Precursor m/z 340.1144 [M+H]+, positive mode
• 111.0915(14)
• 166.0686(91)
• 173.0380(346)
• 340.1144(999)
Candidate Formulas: C15H21N3O2S2 (-1.2 ppm), C17H16F3NO3 (-3.3 ppm), C12H22NO8P (-3.5 ppm); 35 CHNOPSFCl formulas within 5 ppm
Formula: C15H21N3O2S2
Groups: sulfonamide; piperidine; thiophene; pyrazole
Smiles: Cc1nn(C)c(C)c1S(=O)(=O)N1CCC(c2ccsc2)CC1
Instrument: Orbitrap ID-X
Collision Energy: NCE 20%
